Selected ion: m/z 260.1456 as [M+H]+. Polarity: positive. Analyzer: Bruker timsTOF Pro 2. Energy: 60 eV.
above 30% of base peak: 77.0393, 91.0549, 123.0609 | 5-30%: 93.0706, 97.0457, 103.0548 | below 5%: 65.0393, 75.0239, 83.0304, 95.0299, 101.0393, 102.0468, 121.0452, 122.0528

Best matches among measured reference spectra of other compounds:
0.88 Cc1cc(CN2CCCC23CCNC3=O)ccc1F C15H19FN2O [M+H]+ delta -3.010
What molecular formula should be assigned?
C16H18FNO
What's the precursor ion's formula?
C16H19FNO+
Major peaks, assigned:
123.0609 C8H8F+, 121.0452 C8H6F+, 102.0468 C8H6+, 97.0457 C6H6F+, 95.0299 C6H4F+
How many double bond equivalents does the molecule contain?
8
Output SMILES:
Cc1cc(CNCc2ccc(CO)cc2)ccc1F
